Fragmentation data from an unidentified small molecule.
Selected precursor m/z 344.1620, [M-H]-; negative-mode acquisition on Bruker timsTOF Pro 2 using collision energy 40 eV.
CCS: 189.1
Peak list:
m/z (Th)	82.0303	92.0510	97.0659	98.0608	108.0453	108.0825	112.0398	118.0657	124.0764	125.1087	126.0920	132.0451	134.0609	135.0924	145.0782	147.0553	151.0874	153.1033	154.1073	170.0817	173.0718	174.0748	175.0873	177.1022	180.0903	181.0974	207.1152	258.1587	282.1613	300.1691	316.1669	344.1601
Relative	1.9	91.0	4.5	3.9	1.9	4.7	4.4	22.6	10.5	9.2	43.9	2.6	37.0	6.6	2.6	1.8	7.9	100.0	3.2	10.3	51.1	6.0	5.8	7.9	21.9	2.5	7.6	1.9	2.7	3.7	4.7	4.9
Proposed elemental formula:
C18H23N3O4
Detected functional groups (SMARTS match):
carboxylic acid; lactam; tertiary amine; benzene ring; piperazine
Annotation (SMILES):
O=C(O)CN1CCCCC(N2CCN(c3ccccc3)C(=O)C2)C1=O
